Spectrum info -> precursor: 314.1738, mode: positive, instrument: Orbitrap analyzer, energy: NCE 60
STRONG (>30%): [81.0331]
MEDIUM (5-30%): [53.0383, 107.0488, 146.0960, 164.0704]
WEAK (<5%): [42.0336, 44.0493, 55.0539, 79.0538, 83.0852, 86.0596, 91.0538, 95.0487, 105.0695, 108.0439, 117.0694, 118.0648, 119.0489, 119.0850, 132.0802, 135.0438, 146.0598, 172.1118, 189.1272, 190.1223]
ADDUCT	[M+H]+
NEUTRAL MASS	313.1678
FORMULA	C19H23NO3
FRAGMENTS	107.0488 C7H7O+, 81.0331 C5H5O+, 53.0383 C4H5+
DIAGNOSTIC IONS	91.0538 = benzyl/tropylium
RDBE	9
SMILES	O=C(COc1ccc(C2CCCCC2)cc1)NCc1ccco1
NAME	2-(4-cyclohexylphenoxy)-N-(2-furylmethyl)acetamide
